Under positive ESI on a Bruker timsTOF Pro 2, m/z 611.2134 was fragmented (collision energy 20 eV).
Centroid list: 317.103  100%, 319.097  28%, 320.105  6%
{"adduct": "[2M+Na]+", "neutral_mass": "294.1135", "formula": "C15H19ClN2O2"}
